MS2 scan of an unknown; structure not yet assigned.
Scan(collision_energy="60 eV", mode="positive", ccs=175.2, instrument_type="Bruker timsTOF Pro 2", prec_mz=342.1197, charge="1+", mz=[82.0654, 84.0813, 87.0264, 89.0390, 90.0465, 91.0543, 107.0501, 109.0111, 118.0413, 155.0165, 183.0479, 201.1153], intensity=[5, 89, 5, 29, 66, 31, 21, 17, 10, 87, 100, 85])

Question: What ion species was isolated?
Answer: [M+H]+
Question: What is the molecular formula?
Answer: C16H23NO3S2
Question: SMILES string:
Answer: CCS(=O)(=O)c1cccc(CC(=O)N2CCCC2CSC)c1
